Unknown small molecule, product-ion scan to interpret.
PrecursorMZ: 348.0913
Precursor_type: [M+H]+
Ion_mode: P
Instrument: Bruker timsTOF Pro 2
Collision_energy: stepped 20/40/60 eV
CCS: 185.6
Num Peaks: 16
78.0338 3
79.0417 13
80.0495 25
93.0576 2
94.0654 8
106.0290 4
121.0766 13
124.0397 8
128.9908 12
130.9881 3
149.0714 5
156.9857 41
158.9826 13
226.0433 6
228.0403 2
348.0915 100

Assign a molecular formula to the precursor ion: C17H16ClFN3O2+. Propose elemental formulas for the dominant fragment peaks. 156.9857 C7H3ClFO+; 128.9908 C6H3ClF+; 121.0766 C7H9N2+; 80.0495 C5H6N+; 79.0417 C5H5N+. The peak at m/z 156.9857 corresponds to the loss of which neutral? C10H13N3O. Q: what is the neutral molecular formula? C17H15ClFN3O2. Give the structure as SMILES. N1(C(=O)c2ccncc2)CCN(C(=O)c2ccc(F)c(Cl)c2)CC1.
